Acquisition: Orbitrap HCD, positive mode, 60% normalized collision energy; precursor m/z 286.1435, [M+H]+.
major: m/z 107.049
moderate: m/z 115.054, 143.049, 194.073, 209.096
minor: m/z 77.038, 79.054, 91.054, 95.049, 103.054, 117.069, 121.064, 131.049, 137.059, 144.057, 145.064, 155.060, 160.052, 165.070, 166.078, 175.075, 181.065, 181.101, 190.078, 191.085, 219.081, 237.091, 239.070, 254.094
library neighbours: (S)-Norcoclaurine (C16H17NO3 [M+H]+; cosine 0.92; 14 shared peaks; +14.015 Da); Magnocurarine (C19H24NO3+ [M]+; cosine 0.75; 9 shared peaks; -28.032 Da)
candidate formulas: C7H17F2N7O3 (+0.5 ppm), C17H19NO3 (-0.9 ppm), C11H20N5O2P (+2.7 ppm), C12H19F4NO2 (+3.6 ppm), C12H22F3NOS (-4.2 ppm); 15 CHNOPSFCl formulas within 5 ppm
formula: C17H19NO3
precursor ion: C17H20NO3+
fragments: 143.049 C10H7O+; 115.054 C9H7+; 107.049 C7H7O+
rdbe: 9
smiles: COc1cc2c(cc1O)C(Cc1ccc(O)cc1)NCC2
name: Coclaurine
reported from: Annona muricata, Stephania excentrica, Ziziphus jujuba, Stephania cephalantha, among others
